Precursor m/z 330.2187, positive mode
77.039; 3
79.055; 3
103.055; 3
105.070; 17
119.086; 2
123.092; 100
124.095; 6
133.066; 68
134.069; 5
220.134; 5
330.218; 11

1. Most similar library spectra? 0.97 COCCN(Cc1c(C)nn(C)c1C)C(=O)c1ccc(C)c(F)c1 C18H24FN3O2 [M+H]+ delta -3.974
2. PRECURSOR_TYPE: [M+H]+
3. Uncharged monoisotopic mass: 329.2103
4. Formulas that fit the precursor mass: C16H28FN3O3 (-0.1 ppm), C19H27N3O2 (+3.3 ppm), C12H24FN9O (+8.0 ppm); 19 CHNOPSFCl formulas within 10 ppm
5. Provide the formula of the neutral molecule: C19H27N3O2
6. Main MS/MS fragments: 220.134 C13H18NO2+; 133.066 C9H9O+; 123.092 C7H11N2+; 105.070 C8H9+
7. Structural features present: amide, methoxy, benzene ring, pyrazole
8. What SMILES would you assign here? COCCN(Cc1c(C)nn(C)c1C)C(=O)c1ccc(C)c(C)c1
9. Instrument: Bruker timsTOF Pro 2
10. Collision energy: stepped 20/40/60 eV
